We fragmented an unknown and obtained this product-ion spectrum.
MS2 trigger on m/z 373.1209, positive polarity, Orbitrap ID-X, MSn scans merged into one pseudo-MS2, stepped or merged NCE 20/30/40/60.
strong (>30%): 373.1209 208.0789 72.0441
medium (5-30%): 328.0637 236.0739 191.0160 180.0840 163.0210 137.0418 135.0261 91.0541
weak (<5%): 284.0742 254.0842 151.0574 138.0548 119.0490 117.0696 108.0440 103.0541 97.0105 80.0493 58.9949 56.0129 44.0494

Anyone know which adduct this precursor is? [M+H]+. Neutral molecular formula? C19H20N2O4S. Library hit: N5-(2H-1,3-BENZODIOXOL-5-YL)-N2,N2-DIMETHYL-4,5,6,7-TETRAHYDRO-1-BENZOTHIOPHENE-2,5-DICARBOXAMIDE. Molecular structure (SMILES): O=C(Nc1ccc2c(c1)OCO2)C1CCc2sc(C(=O)N(C)C)cc2C1.
